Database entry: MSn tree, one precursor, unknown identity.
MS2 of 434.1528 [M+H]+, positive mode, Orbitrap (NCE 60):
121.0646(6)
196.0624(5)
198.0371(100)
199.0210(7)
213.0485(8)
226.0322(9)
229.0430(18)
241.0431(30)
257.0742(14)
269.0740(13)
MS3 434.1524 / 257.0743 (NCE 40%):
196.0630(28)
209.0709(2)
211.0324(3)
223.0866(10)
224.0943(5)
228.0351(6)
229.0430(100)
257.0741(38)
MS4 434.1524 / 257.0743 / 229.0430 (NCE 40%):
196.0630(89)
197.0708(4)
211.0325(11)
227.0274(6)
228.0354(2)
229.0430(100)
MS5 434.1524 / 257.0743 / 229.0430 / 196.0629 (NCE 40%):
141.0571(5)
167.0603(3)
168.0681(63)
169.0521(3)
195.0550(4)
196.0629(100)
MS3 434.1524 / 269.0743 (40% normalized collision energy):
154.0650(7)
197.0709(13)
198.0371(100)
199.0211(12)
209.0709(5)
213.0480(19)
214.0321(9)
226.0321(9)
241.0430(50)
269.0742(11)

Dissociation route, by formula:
C24H24N3O3S+, minus C10H11NO2 gives C14H13N2OS+, minus C2H4 gives C12H9N2OS+, minus HS gives C12H8N2O+
C24H24N3O3S+, minus C9H11NO2 gives C15H13N2OS+
FORMULA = C24H23N3O3S
NAME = N-[(6-ETHYL-5-OXO-5,6-DIHYDROPYRIDO[2,3-B][1,5]BENZOTHIAZEPIN-9-YL)METHYL]-2-(3-METHYLPHENOXY)ACETAMIDE
SMILES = c1ccc(C)cc1OCC(=O)NCc1ccc2c(c1)Sc1ncccc1C(=O)N2CC
